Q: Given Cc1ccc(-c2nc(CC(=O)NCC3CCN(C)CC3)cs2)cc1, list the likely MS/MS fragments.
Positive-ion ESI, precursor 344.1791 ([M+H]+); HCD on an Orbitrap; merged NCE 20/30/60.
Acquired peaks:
<5%: m/z 58.065 [C3H8N+]; 44.979; 69.070 [C5H9+]; 70.065 [C4H8N+]; 161.042; 83.073 [C5H9N+]; 44.050 [C2H6N+]; 131.041; 110.096 [C7H12N+]
5-30%: m/z 70.995; 129.138 [C7H17N2+]; 118.065
>30%: m/z 216.048 [C12H10NOS+]; 112.112 [C7H14N+]; 344.179 [C19H26N3OS+]; 188.053 [C11H10NS+]
